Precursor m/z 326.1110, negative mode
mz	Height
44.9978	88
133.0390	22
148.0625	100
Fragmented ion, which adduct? [M+HCOO]-. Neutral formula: C11H15N5O4. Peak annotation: 148.0625 C6H6N5-; 133.0390 C5H3N5-. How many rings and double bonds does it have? 7. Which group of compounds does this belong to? Nucleosides, nucleotides, and analogues > Purine nucleosides. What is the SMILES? C1(CO)OC(n2cnc3c(NC)ncnc32)C(O)C1O. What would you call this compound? N6-Methyladenosine. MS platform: Orbitrap ID-X. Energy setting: 60% (normalized).
